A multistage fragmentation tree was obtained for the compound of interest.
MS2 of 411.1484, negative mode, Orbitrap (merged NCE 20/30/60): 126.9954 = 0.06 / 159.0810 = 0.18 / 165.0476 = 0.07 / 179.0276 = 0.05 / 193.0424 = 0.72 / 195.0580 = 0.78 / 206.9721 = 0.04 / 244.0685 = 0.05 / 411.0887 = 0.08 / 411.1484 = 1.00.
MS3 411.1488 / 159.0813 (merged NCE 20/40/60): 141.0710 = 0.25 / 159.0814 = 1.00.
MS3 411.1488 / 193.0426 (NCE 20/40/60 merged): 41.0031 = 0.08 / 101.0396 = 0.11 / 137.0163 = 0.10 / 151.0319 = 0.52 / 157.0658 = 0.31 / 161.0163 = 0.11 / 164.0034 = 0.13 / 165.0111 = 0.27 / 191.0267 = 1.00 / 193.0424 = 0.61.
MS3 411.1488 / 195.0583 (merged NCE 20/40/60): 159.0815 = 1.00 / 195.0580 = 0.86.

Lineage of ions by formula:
C23H24ClN2O3-, minus C12H13ClN2O2 gives C11H11O-
C23H24ClN2O3-, minus C12H14N2O2 gives C11H10ClO-
C23H24ClN2O3-, minus C12H12N2O2 gives C11H12ClO-
- Which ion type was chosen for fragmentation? [M-H]-
- Give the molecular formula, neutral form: C23H25ClN2O3
- SMILES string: CN1C(=O)CCc2cc(C(=O)NCC3(c4ccc(Cl)cc4)CCOCC3)ccc21
